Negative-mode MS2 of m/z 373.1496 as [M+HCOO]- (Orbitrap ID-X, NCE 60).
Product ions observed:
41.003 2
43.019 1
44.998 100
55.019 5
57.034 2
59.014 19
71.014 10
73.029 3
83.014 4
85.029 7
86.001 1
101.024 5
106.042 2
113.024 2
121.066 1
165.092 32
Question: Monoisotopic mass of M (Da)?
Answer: 328.1522
Question: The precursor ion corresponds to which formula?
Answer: C17H25O9-
Question: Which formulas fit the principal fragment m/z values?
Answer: 165.092 C10H13O2-, 85.029 C4H5O2-, 71.014 C3H3O2-, 59.014 C2H3O2-, 44.998 CHO2-
Question: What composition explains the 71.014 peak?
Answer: C3H3O2-
Question: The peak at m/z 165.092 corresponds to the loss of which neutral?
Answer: C7H12O7
Question: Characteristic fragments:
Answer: 59.014 = acetate or sugar cross-ring ion
Question: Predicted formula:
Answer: C16H24O7
Question: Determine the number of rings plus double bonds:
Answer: 5
Question: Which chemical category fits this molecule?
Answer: Carbohydrates and carbohydrate conjugates
Question: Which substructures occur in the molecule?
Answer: alcohol; glycoside; benzene ring
Question: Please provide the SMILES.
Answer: c1cc(CCC(C)O)ccc1OC1OC(CO)C(O)C(O)C1O
